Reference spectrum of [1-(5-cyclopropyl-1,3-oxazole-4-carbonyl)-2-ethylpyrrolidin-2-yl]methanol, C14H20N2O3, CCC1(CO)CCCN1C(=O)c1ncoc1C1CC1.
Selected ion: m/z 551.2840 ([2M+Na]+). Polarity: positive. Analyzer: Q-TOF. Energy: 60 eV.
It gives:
68.039|2;
112.000|2;
176.032|22;
247.142|21;
287.136|100
Ion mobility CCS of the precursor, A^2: 232.2
